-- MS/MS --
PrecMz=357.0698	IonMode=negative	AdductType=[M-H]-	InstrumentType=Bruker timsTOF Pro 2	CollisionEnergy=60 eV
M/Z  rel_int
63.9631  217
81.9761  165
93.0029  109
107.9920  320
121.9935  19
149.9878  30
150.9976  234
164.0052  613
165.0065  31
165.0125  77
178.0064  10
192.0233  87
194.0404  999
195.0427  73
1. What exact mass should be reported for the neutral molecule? 358.0769
2. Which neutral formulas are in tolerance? C13H18N4O4S2 (+0.4 ppm), C13H10F4N6O2 (-8.5 ppm), C16H14N4O4S (+9.8 ppm); 136 CHNOPSFCl formulas within 10 ppm
3. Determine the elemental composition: C13H18N4O4S2
4. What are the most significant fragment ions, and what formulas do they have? 194.0404 C8H8N3OS-; 164.0052 C7H4N2OS-; 150.9976 C6H3N2OS-; 93.0029 C2H5O2S-; 63.9631 O2S-
5. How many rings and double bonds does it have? 7
6. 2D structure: CCS(=O)(=O)N(C)CC(=O)N(C)Cc1nc2ccsc2c(=O)[nH]1
7. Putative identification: N-methyl-2-(N-methylethanesulfonamido)-N-({4-oxo-3H,4H-thieno[3,2-d]pyrimidin-2-yl}methyl)acetamide
